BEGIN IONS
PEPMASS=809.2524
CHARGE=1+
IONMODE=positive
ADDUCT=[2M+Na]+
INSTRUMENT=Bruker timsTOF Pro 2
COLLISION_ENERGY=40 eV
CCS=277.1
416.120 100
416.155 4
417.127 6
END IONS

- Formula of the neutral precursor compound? C19H18F3N3O3
